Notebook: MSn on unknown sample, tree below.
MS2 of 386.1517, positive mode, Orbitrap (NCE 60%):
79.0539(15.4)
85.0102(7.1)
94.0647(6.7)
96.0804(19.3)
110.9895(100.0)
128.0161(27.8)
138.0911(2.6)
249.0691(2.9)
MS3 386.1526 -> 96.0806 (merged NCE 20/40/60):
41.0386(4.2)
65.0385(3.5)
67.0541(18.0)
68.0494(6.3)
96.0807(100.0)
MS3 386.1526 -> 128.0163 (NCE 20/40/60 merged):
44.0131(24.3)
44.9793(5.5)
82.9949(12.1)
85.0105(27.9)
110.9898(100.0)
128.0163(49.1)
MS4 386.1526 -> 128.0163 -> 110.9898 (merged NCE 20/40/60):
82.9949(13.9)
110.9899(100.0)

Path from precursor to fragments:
C20H24N3O3S+ -(C14H14N2O3S)-> C6H10N+
C20H24N3O3S+ -(C15H18N2O2)-> C5H6NOS+ -(H3N)-> C5H3OS+
Anyone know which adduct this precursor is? [M+H]+. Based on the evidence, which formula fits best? C20H23N3O3S. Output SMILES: COc1ccc(C)cc1NC(=O)N1CC2CC(NC(=O)c3cccs3)C1C2.
